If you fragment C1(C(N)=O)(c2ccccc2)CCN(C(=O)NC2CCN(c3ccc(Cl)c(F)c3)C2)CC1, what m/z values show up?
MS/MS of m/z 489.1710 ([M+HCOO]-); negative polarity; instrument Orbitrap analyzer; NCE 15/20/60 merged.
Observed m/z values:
- (44.998) 100
- (203.119) 93 C12H15N2O-
- (443.167) 41 C23H25ClFN4O2-
- (41.998) 21 CNO-
- (144.002) 11 C6H4ClFN-
- (489.172) 8
- (400.162) 6
- (158.017) 2 C7H6ClFN-
